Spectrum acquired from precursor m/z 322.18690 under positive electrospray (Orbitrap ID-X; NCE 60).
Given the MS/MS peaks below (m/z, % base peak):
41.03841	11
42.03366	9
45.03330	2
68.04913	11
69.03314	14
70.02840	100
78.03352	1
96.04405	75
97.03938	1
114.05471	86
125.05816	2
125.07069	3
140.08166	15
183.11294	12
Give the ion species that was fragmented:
[M+H]+
Main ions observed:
114.05471 C5H8NO2+; 96.04405 C5H6NO+; 70.02840 C3H4NO+
Ion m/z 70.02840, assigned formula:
C3H4NO+
Assigned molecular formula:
C15H23N5O3
Detected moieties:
aniline nitrogen; urea; morpholine; pyrrolidine
Proposed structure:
CN(C)c1ccc(OC2CCN(C(=O)N3CCOCC3)C2)nn1
